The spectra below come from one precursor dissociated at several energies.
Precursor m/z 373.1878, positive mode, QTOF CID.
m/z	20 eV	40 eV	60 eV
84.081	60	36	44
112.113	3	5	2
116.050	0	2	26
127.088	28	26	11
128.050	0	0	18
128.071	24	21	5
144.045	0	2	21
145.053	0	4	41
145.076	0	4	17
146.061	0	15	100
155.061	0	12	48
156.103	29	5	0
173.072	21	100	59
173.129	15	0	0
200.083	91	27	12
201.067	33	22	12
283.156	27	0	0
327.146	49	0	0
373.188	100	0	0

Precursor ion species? [M+H]+
Proposed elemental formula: C19H24N4O4
Molecular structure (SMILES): CCOC(=O)N1CCC(NC(=O)Cc2nn(C)c(=O)c3ccccc23)CC1
